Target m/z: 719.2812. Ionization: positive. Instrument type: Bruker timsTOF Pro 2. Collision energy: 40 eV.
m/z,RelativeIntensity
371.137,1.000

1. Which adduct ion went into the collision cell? [2M+Na]+
2. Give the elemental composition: C21H20N2O3
3. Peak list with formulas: 371.137 C21H20N2NaO3+
